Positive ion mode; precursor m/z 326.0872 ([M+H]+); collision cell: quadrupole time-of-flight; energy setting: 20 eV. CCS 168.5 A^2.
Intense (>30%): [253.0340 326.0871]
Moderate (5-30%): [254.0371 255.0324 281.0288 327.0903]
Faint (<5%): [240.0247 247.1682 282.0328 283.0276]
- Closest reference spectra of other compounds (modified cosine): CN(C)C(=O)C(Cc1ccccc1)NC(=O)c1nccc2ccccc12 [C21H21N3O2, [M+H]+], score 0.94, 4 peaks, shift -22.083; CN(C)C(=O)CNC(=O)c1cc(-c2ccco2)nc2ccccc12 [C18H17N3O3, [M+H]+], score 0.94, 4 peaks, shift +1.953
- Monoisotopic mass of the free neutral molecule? 325.0790
- What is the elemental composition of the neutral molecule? C14H20BrN3O
- Which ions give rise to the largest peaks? 281.0288 C12H14BrN2O+, 253.0340 C11H14BrN2+
- Key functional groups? amide; primary amine; secondary amine; benzene ring; aryl bromide
- In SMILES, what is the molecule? NCCNCC(=O)NCC1(c2ccccc2Br)CC1
- Which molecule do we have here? 2-[(2-aminoethyl)amino]-N-{[1-(2-bromophenyl)cyclopropyl]methyl}acetamide
